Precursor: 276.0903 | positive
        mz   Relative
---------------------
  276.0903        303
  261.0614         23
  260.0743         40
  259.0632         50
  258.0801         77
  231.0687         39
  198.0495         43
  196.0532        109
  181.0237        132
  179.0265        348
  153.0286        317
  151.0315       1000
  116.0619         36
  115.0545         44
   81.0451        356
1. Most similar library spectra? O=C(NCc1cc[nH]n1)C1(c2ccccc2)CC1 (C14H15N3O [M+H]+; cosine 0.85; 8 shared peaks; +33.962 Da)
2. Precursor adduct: [M+H]+
3. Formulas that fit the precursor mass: C14H14ClN3O (+1.8 ppm), C13H14N3O2P (+2.4 ppm), C7H8F3N9 (-8.9 ppm); 33 CHNOPSFCl formulas within 10 ppm
4. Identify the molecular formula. C14H14ClN3O
5. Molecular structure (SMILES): O=C(NCc1cc[nH]n1)C1(c2cccc(Cl)c2)CC1
6. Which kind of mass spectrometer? Bruker timsTOF Pro 2
7. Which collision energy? 20 eV
8. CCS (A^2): 166.5
